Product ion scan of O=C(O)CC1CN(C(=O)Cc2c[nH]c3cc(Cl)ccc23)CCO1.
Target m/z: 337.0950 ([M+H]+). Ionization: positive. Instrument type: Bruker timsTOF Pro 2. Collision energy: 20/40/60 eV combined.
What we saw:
large [30-100%] | 164.0266
medium [5-30%] | 128.0501 / 128.0715 / 146.0819 / 337.0963
small [0-5%] | 86.0608
CCS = 178.8
